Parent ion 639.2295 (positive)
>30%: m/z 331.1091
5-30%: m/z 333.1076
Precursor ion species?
[2M+Na]+
Which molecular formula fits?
C15H20N2O3S
What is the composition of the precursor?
C30H40N4NaO6S2+
Degrees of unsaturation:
7
Instrument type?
Bruker timsTOF Pro 2
CE:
40 eV
CCS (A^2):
237.7
